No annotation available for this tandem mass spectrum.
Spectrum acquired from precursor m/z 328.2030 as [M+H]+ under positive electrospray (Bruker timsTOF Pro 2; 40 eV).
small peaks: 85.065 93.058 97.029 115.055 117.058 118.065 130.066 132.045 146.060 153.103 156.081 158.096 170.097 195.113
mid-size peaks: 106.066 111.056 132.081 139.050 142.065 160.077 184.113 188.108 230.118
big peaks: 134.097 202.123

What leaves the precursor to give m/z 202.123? C6H10N2O. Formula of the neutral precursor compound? C19H25N3O2. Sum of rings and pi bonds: 9. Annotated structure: O=C(CCCc1nc(C(C)(C)C)no1)N1c2ccccc2CC1C.
